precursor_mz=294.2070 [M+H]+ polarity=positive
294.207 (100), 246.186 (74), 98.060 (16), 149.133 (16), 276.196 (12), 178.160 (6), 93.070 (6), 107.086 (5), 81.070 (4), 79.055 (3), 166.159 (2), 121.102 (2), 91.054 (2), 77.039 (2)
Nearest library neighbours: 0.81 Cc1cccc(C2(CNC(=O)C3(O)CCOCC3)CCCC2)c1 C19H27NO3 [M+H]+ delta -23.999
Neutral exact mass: 293.1991
State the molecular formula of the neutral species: C17H27NO3
Main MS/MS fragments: 276.196 C17H26NO2+; 246.186 C16H24NO+; 178.160 C12H20N+; 149.133 C11H17+; 107.086 C8H11+; 98.060 C5H8NO+; 93.070 C7H9+; 81.070 C6H9+
Putative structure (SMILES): O=C(NCC1C2CC3CC(C2)CC1C3)C1(O)CCOCC1
Instrument: Bruker timsTOF Pro 2
CE: 20/40/60 eV combined
CCS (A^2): 175.2
